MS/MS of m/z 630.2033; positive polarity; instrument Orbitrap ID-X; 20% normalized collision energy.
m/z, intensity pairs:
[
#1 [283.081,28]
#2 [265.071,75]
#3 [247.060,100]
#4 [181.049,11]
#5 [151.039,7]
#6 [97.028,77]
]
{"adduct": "[M+NH4]+", "neutral_mass": "612.1690", "fragments": "283.081 C13H15O7+, 265.071 C13H13O6+, 247.060 C13H11O5+, 181.049 C9H9O4+, 151.039 C8H7O3+, 97.028 C5H5O2+", "formula": "C27H32O16", "smiles": "COc1cc(C(=O)OCC2(O)COC(OC3C(Oc4ccc(C(=O)O)cc4OC)OC(CO)C(O)C3O)C2O)ccc1O"}
